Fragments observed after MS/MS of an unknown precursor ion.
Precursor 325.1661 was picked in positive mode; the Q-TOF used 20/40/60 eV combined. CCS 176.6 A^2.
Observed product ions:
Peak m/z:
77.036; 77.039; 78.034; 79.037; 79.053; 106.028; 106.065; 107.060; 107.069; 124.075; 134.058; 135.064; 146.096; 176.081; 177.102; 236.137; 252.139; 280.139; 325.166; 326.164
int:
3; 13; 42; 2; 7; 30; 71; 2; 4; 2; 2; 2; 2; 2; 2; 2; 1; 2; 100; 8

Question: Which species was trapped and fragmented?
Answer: [M+H]+
Question: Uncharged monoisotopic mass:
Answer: 324.1586
Question: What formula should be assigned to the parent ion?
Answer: C18H21N4O2+
Question: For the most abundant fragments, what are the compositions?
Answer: 106.065 C7H8N+, 106.028 C6H4NO+, 78.034 C5H4N+, 77.039 C6H5+
Question: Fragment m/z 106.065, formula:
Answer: C7H8N+
Question: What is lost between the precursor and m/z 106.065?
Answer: C11H13N3O2
Question: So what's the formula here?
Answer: C18H20N4O2
Question: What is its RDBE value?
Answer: 11
Question: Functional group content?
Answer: amide, pyridine, piperazine
Question: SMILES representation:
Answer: CCc1ccnc(C(=O)N2CCN(C(=O)c3cccnc3)CC2)c1
